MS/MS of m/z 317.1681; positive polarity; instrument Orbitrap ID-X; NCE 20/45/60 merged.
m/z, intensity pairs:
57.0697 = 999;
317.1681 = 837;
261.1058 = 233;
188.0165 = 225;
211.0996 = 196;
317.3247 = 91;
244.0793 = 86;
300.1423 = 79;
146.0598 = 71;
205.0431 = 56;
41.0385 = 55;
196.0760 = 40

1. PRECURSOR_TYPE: [M+H]+
2. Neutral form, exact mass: 316.1609
3. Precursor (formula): C18H25N2OS+
4. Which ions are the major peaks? 261.1058 C14H17N2OS+; 188.0165 C10H6NOS+; 57.0697 C4H9+
5. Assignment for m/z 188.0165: C10H6NOS+
6. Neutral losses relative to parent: C4H8 (butene) to 261.1058
7. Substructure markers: 57.0697 = butyl cation
8. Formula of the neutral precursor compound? C18H24N2OS
9. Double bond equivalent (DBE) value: 8
10. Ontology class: Phenylpropanes
11. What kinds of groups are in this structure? phenol, nitrile, benzene ring
12. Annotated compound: Tyrphostin AG 879
13. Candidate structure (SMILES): CC(C)(C)c1cc(C=C(C#N)C(N)=S)cc(C(C)(C)C)c1O
